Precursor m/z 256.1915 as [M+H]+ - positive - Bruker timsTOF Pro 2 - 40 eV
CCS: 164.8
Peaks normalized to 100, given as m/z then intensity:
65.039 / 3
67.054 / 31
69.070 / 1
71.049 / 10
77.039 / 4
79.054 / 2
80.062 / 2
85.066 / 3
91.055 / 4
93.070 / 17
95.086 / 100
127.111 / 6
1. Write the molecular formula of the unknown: C14H25NO3
2. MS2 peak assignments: 127.111 C8H15O+; 95.086 C7H11+; 93.070 C7H9+; 91.055 C7H7+; 77.039 C6H5+; 71.049 C4H7O+; 67.054 C5H7+
3. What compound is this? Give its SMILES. CC1(OC)CC(NC(=O)CC2CCCO2)C1(C)C
